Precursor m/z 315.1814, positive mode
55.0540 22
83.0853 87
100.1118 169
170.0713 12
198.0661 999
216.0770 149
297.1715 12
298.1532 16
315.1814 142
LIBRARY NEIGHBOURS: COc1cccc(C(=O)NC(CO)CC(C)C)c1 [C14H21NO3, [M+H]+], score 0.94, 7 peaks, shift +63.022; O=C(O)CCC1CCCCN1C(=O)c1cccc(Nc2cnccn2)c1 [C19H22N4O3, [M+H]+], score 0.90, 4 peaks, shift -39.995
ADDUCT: [M+H]+
NEUTRAL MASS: 314.1743
CANDIDATE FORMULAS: C13H27FO7 (+0.1 ppm), C17H22N4O2 (-0.5 ppm), C10H22N10S (-2.7 ppm); 16 CHNOPSFCl formulas within 5 ppm
FORMULA: C17H22N4O2
SMILES: CCC(C)C(CO)NC(=O)c1cccc(Nc2ncccn2)c1
INSTRUMENT: Orbitrap ID-X
COLLISION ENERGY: NCE 20
